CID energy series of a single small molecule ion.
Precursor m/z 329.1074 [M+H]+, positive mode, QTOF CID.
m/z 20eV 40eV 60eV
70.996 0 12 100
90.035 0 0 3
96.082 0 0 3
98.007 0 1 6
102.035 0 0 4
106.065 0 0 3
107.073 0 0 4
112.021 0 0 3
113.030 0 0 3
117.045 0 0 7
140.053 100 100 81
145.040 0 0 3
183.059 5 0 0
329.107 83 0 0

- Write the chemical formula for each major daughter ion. 140.053 C7H10NS+
- Suggest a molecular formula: C16H16N4O2S
- Candidate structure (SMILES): CC(C)c1nc(CNC(=O)C(=O)Nc2ccc(C#N)cc2)cs1
